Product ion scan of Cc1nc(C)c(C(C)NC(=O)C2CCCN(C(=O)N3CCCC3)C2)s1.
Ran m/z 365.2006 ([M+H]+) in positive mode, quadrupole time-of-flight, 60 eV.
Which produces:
big peaks [above 30% of base peak]: [98.060 99.026 140.053]
mid-size peaks [5-30%]: [65.039 84.081 97.011 142.049]
small peaks [below 5%]: [84.003 101.022 112.076 127.087]
Ion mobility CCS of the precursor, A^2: 195.6
